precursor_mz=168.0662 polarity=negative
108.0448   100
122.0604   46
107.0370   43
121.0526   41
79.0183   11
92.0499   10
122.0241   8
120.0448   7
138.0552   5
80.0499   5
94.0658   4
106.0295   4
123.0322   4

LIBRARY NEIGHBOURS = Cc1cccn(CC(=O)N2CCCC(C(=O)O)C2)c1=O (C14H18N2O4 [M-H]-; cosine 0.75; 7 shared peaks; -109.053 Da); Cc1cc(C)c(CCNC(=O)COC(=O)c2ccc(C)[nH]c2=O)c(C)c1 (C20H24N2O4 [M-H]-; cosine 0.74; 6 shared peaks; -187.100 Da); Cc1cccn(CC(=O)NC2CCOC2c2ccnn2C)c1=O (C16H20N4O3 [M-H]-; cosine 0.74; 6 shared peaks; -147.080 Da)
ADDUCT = [M-H]-
NEUTRAL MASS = 169.0739
FORMULA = C8H11NO3
FRAGMENTS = 138.0552 C7H8NO2-, 122.0604 C7H8NO-, 122.0241 C6H4NO2-, 121.0526 C7H7NO-, 120.0448 C7H6NO-, 108.0448 C6H6NO-, 107.0370 C6H5NO-, 92.0499 C6H6N-
CLASS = Pyridines and derivatives / Pyridoxines
NP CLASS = Alkaloids / Nicotinic acid alkaloids / Pyridine alkaloids
GROUPS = alcohol; pyridine
SMILES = Cc1ncc(CO)c(CO)c1O
NAME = pyridoxine
INSTRUMENT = Orbitrap ID-X
COLLISION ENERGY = NCE 60
